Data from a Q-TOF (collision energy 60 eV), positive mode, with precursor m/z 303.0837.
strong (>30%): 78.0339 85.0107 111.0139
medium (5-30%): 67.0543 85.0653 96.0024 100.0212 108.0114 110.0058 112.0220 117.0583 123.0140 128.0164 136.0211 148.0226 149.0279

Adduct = [M+H]+
Formula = C12H18N2O3S2
Smiles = C1CCOC1CSc1ccc(S(=O)(=O)N(C)C)cn1
